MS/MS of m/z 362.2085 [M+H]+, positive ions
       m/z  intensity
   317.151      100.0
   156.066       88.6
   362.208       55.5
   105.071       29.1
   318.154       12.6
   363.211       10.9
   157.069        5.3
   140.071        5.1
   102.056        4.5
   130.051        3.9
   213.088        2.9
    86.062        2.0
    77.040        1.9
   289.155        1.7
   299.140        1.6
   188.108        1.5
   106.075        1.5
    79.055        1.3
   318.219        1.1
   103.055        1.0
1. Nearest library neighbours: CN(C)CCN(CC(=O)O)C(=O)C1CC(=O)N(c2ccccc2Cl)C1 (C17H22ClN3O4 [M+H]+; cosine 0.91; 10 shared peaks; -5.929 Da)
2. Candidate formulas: C16H28FN3O5 (-0.2 ppm), C19H27N3O4 (+3.0 ppm), C17H29F2N3OS (+3.6 ppm); 35 CHNOPSFCl formulas within 10 ppm
3. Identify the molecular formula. C19H27N3O4
4. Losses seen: C2H7N (dimethylamine or ethylamine) to 317.151
5. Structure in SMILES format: Cc1ccc(CN2CC(C(=O)N(CCN(C)C)CC(=O)O)CC2=O)cc1
6. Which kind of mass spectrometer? Bruker timsTOF Pro 2
7. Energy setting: stepped 20/40/60 eV
8. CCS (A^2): 183.4
